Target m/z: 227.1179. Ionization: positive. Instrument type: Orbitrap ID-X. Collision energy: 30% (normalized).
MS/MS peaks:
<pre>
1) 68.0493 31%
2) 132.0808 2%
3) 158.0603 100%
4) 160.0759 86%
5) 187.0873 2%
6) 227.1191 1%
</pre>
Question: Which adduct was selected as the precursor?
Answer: [M+H]+
Question: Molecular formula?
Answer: C14H14N2O
Question: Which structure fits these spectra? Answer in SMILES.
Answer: C#CCN(C)Cc1ccc(O)c2ncccc12
